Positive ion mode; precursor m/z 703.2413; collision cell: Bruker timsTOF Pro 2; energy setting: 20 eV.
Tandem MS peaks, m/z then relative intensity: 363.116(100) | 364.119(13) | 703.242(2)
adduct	[2M+Na]+
formula	C16H21FN2O3S
